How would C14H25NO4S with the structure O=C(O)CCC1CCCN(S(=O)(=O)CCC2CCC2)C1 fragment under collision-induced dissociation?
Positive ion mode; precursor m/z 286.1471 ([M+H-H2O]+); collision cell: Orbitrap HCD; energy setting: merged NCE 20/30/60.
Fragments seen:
m/z (Th), relative abundance
140.1067, 100
96.0804, 54
55.0540, 48
286.1490, 13
190.0644, 10
242.1209, 8
191.0481, 4
61.0104, 4
